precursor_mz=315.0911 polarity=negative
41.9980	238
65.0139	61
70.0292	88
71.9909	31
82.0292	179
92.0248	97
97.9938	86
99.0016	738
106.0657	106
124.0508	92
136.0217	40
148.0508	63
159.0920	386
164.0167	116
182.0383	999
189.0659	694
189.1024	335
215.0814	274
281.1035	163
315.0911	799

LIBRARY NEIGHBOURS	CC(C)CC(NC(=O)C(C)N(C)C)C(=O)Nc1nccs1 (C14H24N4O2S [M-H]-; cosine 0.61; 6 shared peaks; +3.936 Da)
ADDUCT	[M-H]-
CANDIDATE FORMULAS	C15H16N4O2S (-3.2 ppm), C15H13FN4O3 (+3.8 ppm), C15H13F5N2 (-4.8 ppm); 28 CHNOPSFCl formulas within 5 ppm
FORMULA	C15H16N4O2S
FRAGMENTS	189.0659 C10H9N2O2-, 182.0383 C7H8N3OS-, 99.0016 C3H3N2S-
DIAGNOSTIC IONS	41.9980 = cyanate
RDBE	10
NAME	N-(2-methylphenyl)-3-oxo-4-(1,3-thiazol-2-yl)piperazine-1-carboxamide
SMILES	c1ccc(C)c(NC(=O)N2CCN(c3nccs3)C(=O)C2)c1
INSTRUMENT	Orbitrap ID-X
COLLISION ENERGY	NCE 20/30/60 merged
